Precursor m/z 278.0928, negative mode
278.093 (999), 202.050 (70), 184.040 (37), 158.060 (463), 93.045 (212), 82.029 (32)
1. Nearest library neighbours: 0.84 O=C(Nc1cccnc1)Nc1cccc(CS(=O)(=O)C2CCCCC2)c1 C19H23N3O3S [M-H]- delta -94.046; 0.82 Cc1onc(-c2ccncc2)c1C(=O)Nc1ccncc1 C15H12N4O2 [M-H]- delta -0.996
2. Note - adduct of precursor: [M-H]-
3. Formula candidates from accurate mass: C11H13F4N3O (+2.2 ppm), C16H13N3O2 (-2.5 ppm), C8H15ClFN7O (-3.5 ppm), C9H18F4NO2P (-3.8 ppm); 13 CHNOPSFCl formulas within 5 ppm
4. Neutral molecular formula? C16H13N3O2
5. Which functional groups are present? amide; benzene ring; pyridine
6. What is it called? 5-methyl-3-phenyl-N-(pyridin-4-yl)-1,2-oxazole-4-carboxamide
7. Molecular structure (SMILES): c1(-c2ccccc2)noc(C)c1C(=O)Nc1ccncc1
8. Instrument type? Orbitrap ID-X
9. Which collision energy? 20% (normalized)
